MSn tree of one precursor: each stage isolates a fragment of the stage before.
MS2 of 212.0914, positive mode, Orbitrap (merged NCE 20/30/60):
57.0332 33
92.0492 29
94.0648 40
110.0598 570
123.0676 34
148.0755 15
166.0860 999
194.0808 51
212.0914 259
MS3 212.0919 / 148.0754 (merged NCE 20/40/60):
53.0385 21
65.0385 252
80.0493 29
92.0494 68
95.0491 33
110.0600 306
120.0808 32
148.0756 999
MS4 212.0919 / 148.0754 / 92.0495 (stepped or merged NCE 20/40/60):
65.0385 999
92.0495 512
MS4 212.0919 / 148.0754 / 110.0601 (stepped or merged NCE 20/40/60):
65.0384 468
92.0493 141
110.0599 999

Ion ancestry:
C10H14NO4+, minus CH4O3 gives C9H10NO+, minus C3H4O gives C6H6N+
C10H14NO4+, minus CH4O3 gives C9H10NO+, minus C3H2 gives C6H8NO+
Adduct: [M+H]+
Formula: C10H13NO4
Smiles: Cc1cccc(=O)n1CC(C)(O)C(=O)O
Name: 2-hydroxy-2-methyl-3-(6-methyl-2-oxo-1,2-dihydropyridin-1-yl)propanoic acid
